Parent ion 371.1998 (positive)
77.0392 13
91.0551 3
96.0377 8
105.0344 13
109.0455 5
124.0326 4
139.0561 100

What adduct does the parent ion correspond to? [M+H]+. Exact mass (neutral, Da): 370.1917. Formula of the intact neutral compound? C19H23FN6O. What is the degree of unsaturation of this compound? 11. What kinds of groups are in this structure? methoxy; tertiary amine; benzene ring; piperazine; imidazole; pyrimidine; aryl fluoride. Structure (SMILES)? CCn1cnc2c(N3CCN(Cc4ccc(OC)c(F)c4)CC3)ncnc21. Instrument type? Bruker timsTOF Pro 2. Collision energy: 60 eV. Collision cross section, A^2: 195.6.
